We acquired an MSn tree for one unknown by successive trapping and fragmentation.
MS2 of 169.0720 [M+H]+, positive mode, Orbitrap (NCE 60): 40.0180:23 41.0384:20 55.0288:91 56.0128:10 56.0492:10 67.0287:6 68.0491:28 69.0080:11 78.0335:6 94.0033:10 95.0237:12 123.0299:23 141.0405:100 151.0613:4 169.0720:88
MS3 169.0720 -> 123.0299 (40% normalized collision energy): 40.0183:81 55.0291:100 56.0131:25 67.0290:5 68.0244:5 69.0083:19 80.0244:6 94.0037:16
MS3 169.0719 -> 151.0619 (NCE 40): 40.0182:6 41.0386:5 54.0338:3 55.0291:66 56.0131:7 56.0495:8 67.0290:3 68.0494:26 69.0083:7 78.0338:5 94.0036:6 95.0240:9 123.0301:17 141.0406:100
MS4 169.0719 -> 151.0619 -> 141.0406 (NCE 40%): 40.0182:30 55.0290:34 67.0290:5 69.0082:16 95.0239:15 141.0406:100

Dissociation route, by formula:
C6H9N4O2+ -(C2H6O)-> C4H3N4O+
C6H9N4O2+ -(H2O)-> C6H7N4O+
{"formula": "C6H8N4O2", "smiles": "O=C(O)C1=NC2=NCCCN2N1"}
